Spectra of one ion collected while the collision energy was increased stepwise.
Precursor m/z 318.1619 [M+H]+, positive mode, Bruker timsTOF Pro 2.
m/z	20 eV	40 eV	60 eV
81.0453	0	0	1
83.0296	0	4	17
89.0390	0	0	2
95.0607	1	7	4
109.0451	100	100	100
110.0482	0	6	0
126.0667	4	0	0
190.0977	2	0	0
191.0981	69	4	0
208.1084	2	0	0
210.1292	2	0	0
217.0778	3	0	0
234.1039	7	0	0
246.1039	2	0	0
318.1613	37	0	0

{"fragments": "109.0451 C7H6F+", "formula": "C17H20FN3O2", "smiles": "Cc1nc(C(=O)N(Cc2ccc(F)cc2)C2CCOCC2)c[nH]1", "name": "N-[(4-fluorophenyl)methyl]-2-methyl-N-(oxan-4-yl)-1H-imidazole-4-carboxamide"}
